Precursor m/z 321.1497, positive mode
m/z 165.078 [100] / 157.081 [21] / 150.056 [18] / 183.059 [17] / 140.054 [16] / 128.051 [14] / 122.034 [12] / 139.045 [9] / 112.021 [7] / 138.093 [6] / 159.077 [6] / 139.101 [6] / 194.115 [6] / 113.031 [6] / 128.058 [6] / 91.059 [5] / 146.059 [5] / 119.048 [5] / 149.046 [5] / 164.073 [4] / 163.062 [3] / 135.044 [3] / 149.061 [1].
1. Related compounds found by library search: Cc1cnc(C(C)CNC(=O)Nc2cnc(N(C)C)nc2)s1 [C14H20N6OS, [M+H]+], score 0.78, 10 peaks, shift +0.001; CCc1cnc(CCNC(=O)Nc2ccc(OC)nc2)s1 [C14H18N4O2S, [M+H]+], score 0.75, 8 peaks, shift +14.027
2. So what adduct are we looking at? [M+H]+
3. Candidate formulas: C14H20N6OS (+1.5 ppm), C15H22F2O5 (-3.5 ppm), C16H29ClS2 (+7.8 ppm); 41 CHNOPSFCl formulas within 10 ppm
4. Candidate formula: C14H20N6OS
5. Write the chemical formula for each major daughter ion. 183.059 C8H11N2OS+; 165.078 C7H9N4O+; 157.081 C7H13N2S+; 140.054 C7H10NS+; 139.045 C7H9NS+; 128.051 C6H10NS+; 122.034 C5H4N3O+; 112.021 C5H6NS+
6. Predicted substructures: urea; thiazole; pyrimidine
7. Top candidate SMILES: Cc1csc(C(C)CNC(=O)Nc2cnc(N(C)C)nc2)n1
8. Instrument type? Bruker timsTOF Pro 2
9. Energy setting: 20/40/60 eV combined
10. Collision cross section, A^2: 175.6
